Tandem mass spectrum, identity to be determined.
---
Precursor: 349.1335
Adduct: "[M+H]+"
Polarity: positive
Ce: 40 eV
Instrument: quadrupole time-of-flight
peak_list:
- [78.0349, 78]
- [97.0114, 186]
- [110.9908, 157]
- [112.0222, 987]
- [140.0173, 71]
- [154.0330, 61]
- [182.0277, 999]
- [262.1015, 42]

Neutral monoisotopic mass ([M+H]+): 349.1335 - 1.0073 = 348.1262 Da
Taking C16H20N4O3S from the 88 candidates at 10 ppm (+1.8 ppm error, RDBE 9).
Main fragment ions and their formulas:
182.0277 C8H8NO2S+, loss of C8H13N3O
112.0222 C5H6NS+, loss of C11H15N3O3
110.9908 C5H3OS+, loss of C11H18N4O2
97.0114 C5H5S+, loss of C11H16N4O3
78.0349 C5H4N+, loss of C11H17N3O3S
Bond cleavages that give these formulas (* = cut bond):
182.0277 *C(=O)c1ccc(CNC(C)=O)s1
112.0222 *NCc1ccc(*)s1
110.9908 *C(=O)c1ccc(*)s1
97.0114 *Cc1ccc(*)s1
The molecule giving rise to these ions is CC(=O)NCc1ccc(C(=O)N2CCC(c3nc(C)no3)CC2)s1 (C16H20N4O3S).
